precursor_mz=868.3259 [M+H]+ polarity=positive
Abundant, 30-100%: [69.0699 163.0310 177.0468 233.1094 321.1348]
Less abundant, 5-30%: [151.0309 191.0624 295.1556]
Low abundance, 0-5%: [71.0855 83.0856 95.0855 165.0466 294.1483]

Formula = C45H50ClN7O7S
Fragments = 233.1094 C15H18Cl+, 83.0856 C6H11+, 69.0699 C5H9+
Rdbe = 24
Class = Diazinanes / Piperazines
Groups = amide, tertiary amine, aniline nitrogen, nitro, sulfonamide, benzene ring, pyridine
Smiles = c1c(S(=O)(=O)NC(=O)c2ccc(N3CCN(CC4=C(c5ccc(Cl)cc5)CC(C)(C)CC4)CC3)cc2Oc2cnc3[nH]ccc3c2)ccc(NCC2CCOCC2)c1[N+](=O)[O-]
Name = Venetoclax
Instrument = Orbitrap ID-X
Collision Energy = NCE 30
